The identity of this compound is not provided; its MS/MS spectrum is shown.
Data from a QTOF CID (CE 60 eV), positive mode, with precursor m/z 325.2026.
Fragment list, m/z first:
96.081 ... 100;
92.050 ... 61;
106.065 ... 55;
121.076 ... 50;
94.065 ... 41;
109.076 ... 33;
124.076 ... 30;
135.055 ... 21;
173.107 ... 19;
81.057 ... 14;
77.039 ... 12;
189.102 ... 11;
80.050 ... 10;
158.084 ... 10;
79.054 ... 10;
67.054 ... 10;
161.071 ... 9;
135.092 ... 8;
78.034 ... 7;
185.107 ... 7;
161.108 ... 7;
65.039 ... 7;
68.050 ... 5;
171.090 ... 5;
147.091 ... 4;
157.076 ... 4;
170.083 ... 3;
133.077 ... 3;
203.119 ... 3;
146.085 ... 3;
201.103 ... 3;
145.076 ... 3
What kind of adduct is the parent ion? [M+H]+
Calculate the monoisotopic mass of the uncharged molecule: 324.1950
Report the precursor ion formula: C19H25N4O+
Which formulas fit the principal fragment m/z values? 121.076 C7H9N2+; 106.065 C7H8N+; 96.081 C6H10N+; 94.065 C6H8N+; 92.050 C6H6N+
Fragment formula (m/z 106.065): C7H8N+
Which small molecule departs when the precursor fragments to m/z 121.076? C12H16N2O
Which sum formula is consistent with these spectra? C19H24N4O
Rings/DBs: 10
What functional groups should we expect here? amide, tertiary amine, pyridine, piperidine
Compound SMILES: Cc1ccc(NC(=O)C2CCN(CCc3ccncc3)CC2)nc1
